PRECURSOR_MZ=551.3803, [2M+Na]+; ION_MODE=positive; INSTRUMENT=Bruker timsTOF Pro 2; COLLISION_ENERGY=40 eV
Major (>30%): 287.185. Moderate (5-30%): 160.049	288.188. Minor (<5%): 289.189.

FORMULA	C14H24N4O
RDBE	5
SMILES	O=C(Nc1cc(C)n(C)n1)N1CCCCC1C(C)C
